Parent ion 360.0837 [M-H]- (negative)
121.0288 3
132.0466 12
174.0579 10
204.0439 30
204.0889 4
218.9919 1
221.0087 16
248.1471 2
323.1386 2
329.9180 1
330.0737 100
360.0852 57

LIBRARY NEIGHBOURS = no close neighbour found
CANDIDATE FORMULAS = C14H17F2N3O4S (+0.5 ppm), C19H20ClNO2S (+1.8 ppm), C10H16N7O6P (+2.8 ppm), C22H16FNOS (-7.4 ppm); 108 CHNOPSFCl formulas within 10 ppm
FORMULA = C14H17F2N3O4S
FRAGMENTS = 330.0737 C13H14F2N3O3S-, 221.0087 C8H7F2O3S-, 204.0439 C6H10N3O3S-
SMILES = CCCn1c(CO)nnc1S(=O)(=O)Cc1ccccc1OC(F)F
NAME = (5-{[2-(difluoromethoxy)phenyl]methanesulfonyl}-4-propyl-4H-1,2,4-triazol-3-yl)methanol
INSTRUMENT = Bruker timsTOF Pro 2
COLLISION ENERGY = 20 eV
CCS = 176.7
